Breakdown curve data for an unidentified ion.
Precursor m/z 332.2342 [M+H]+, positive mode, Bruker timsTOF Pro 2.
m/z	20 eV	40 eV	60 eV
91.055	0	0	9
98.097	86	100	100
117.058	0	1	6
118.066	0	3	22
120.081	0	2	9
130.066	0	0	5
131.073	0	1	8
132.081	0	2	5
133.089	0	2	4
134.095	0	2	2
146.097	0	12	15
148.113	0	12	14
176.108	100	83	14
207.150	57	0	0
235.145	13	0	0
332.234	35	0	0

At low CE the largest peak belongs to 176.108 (C11H14NO+); by high CE, 98.097 (C6H12N+) is largest.
1. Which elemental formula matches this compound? C19H29N3O2
2. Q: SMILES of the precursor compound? C1CCCNC1(C)C(=O)N(C)Cc1ccccc1N1CCOCC1
